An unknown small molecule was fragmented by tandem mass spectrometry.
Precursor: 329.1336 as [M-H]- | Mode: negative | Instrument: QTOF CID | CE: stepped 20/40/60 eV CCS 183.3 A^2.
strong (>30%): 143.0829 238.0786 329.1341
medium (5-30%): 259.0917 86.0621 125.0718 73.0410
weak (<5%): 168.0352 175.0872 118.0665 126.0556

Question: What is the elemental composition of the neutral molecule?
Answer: C18H22N2O2S
Question: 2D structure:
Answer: CCCC(=O)NCC(=O)NC(Cc1ccccc1)c1cccs1
